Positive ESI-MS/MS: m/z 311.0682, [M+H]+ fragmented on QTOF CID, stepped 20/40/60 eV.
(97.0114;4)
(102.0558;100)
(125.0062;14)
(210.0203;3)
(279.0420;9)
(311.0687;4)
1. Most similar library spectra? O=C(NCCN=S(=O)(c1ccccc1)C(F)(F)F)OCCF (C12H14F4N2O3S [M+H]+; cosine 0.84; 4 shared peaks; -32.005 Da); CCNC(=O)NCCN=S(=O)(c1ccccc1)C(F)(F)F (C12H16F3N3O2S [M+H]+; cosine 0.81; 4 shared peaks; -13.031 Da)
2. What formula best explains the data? C11H13F3N2O3S
3. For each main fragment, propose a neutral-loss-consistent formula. 279.0420 C10H10F3N2O2S+; 102.0558 C4H8NO2+
4. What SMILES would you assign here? COC(=O)NCCN=S(=O)(c1ccccc1)C(F)(F)F
